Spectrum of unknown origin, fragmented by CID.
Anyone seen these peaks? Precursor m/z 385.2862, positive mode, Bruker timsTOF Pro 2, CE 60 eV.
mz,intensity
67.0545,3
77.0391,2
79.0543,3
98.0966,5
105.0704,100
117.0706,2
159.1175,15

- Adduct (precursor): [M+H]+
- Mass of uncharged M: 384.2777
- What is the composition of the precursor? C24H37N2O2+
- Product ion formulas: 159.1175 C12H15+, 105.0704 C8H9+, 98.0966 C6H12N+, 67.0545 C5H7+
- Peak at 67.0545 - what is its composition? C5H7+
- The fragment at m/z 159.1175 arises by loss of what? C12H22N2O2
- Class-specific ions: 77.0391 = phenyl
- Anyone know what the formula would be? C24H36N2O2
- RDBE: 8
- Moieties: amide; tertiary amine; benzene ring; piperidine; pyrrolidine
- Compound: 1-[1-(2-methylphenyl)cyclopentanecarbonyl]-4-[2-(pyrrolidin-1-yl)ethoxy]piperidine
- Give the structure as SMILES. Cc1ccccc1C1(C(=O)N2CCC(OCCN3CCCC3)CC2)CCCC1
